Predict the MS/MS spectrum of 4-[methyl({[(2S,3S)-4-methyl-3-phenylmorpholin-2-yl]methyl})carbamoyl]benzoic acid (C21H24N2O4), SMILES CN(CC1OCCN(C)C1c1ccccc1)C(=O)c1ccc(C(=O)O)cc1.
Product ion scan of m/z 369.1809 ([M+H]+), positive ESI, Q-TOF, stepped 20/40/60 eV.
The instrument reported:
- large (above 30% of base peak): 149.024 [C8H5O3+], 190.123 [C12H16NO+], 369.181 [C21H25N2O4+]
- medium (5-30%): 121.029 [C7H5O2+], 192.066 [C10H10NO3+]
- small (below 5%): 99.068 [C5H9NO+], 296.129 [C18H18NO3+]
